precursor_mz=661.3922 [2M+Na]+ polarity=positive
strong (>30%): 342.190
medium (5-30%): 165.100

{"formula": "C16H25N5O2", "fragments": "342.190 C16H25N5NaO2+; 165.100 C7H14N2NaO+", "smiles": "CC(=O)NC1CCCN(C(=O)NCc2cccnc2N(C)C)C1", "name": "N-{[2-(dimethylamino)pyridin-3-yl]methyl}-3-acetamidopiperidine-1-carboxamide", "instrument": "Bruker timsTOF Pro 2", "collision_energy": "20/40/60 eV combined", "ccs": "253.1"}
